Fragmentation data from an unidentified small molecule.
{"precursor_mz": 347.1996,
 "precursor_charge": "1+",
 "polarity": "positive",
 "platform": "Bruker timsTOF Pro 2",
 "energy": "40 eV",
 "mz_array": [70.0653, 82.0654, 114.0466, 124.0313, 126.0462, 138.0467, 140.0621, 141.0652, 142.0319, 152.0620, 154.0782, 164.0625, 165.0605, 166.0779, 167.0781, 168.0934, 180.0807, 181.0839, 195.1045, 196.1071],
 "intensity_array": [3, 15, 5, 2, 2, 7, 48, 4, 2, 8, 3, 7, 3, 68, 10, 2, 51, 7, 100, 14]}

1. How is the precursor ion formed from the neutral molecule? [M+H]+
2. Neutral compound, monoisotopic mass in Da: 346.1917
3. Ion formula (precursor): C17H24FN6O+
4. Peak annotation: 195.1045 C9H12FN4+; 166.0779 C8H9FN3+; 164.0625 C8H7FN3+; 152.0620 C7H7FN3+; 140.0621 C6H7FN3+; 138.0467 C6H5FN3+; 114.0466 C4H5FN3+; 82.0654 C5H8N+
5. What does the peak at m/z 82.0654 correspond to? C5H8N+
6. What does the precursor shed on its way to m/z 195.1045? C8H12N2O
7. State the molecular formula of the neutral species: C17H23FN6O
8. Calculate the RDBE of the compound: 9
9. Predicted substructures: tertiary amine; piperazine; pyrazole; pyrimidine; aryl fluoride
10. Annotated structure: Cn1nccc1C1OCCC1CN1CCN(c2ncc(F)cn2)CC1
